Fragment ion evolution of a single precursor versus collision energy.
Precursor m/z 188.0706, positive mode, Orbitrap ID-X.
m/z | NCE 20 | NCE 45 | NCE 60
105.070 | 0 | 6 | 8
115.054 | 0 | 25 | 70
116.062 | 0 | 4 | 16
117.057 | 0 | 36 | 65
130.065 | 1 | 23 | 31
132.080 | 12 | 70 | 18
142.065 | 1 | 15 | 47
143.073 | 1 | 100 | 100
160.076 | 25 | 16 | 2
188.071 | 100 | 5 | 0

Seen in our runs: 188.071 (C11H10NO2+) tops the low-energy scan, 143.073 (C10H9N+) tops the high-energy scan.
ADDUCT: [M+H-H2O]+
FRAGMENTS: 160.076 C10H10NO+, 143.073 C10H9N+, 142.065 C10H8N+, 132.080 C9H10N+, 130.065 C9H8N+, 117.057 C8H7N+, 115.054 C9H7+
FORMULA: C11H11NO3
SMILES: O=C(O)Cn1cc(CO)c2ccccc21
